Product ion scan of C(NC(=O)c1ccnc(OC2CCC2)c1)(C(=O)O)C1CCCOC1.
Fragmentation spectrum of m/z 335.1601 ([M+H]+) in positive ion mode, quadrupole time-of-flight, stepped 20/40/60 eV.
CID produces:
**above 30% of base peak** 122.0240 [C6H4NO2+]	235.1076 [C12H15N2O3+]	281.1134 [C13H17N2O5+]	335.1604 [C17H23N2O5+]
**5-30%** 94.0290 [C5H4NO+]	97.0651 [C6H9O+]	139.0503 [C6H7N2O2+]	151.0500 [C7H7N2O2+]
